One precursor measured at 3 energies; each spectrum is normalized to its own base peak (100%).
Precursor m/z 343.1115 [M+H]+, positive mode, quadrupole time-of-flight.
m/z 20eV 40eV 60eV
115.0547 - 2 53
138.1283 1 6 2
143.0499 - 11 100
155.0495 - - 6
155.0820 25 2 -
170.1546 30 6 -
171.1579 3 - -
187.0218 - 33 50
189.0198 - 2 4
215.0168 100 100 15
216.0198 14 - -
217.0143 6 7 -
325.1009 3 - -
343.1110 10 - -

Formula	C18H18N2O3S
Smiles	O=C(NC1CCCCNC1=O)c1cc2c(s1)-c1ccccc1OC2
Name	N-(2-oxoazepan-3-yl)-4H-thieno[3,2-c]chromene-2-carboxamide
